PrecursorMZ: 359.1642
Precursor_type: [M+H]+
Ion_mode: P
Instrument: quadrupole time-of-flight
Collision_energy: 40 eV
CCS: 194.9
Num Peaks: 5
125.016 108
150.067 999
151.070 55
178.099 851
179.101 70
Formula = C19H23ClN4O
Name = 1-[(4-chlorophenyl)methyl]-3-(3-cyclobutyl-1-methyl-1H-pyrazol-5-yl)-1-cyclopropylurea
Smiles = Cn1nc(C2CCC2)cc1NC(=O)N(Cc1ccc(Cl)cc1)C1CC1
